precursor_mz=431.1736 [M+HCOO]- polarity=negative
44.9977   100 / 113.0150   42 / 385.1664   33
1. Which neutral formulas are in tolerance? C20H23FN4O3 (-0.1 ppm), C17H24F2N4O4 (-3.0 ppm), C15H27ClN8S (-3.6 ppm), C18H28FN2O4P (-4.3 ppm); 46 CHNOPSFCl formulas within 5 ppm
2. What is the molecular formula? C20H23FN4O3
3. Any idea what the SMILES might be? c1ccc(NC(=O)N2CC3CCCC3(COc3ncc(F)cn3)C2)cc1OC
4. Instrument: Orbitrap ID-X
5. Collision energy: NCE 20
